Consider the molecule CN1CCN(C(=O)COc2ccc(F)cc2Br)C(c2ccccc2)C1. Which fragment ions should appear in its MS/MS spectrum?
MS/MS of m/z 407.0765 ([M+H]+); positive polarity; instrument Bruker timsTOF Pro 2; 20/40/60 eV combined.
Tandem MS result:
tall (> 30 %): 85.052 134.097 273.988 407.077
medium (5–30 %): 96.037 119.073 151.043 164.051 195.070 202.951
short (≤ 5 %): 105.070 118.065 178.067
Ion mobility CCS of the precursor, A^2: 185.8
